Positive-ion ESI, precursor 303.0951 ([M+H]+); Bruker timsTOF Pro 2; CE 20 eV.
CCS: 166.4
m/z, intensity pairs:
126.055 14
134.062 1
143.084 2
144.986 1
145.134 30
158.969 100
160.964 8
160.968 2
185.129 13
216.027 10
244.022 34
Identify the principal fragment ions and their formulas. 244.022 C8H10N3O2S2+, 185.129 C9H17N2O2+, 158.969 C4H3N2OS2+, 145.134 C7H17N2O+, 126.055 C6H8NO2+. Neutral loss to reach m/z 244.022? C3H9N. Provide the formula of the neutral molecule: C11H18N4O2S2. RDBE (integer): 5. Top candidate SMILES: CCN(CC(=O)NC(C)C)C(=O)CSc1nncs1.
